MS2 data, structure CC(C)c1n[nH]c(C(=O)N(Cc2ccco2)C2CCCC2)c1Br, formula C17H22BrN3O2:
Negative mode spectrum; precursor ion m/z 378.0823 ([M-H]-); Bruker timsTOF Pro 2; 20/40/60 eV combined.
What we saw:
mz: 78.9190 97.0300 117.9297 164.1094 171.9659 186.9880 267.0148 295.0088 298.0559 378.0832
norm. int.: 48 2 7 2 3 87 11 2 15 100
assignment: [Br-] - - [C10H14NO-] [C5H5BrN2-] [C6H8BrN2-] [C11H12BrN2O-] [C12H12BrN2O2-] [C12H17BrN3O-] [C17H21BrN3O2-]
CCS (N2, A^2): 184.6
